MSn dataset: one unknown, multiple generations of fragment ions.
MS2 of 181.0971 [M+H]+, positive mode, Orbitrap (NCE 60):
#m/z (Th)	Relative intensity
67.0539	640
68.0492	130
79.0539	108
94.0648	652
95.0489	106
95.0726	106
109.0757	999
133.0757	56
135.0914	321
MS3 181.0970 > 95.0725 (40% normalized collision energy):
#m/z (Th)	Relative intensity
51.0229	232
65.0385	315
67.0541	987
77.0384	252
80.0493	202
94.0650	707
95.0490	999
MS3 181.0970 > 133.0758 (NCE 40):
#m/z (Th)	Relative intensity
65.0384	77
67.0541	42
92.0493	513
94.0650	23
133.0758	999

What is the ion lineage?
C9H13N2O2+ -(CH4O2)-> C8H9N2+
1. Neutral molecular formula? C9H12N2O2
2. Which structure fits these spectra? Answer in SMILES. Cc1nc2c([nH]1)CC(C(=O)O)CC2
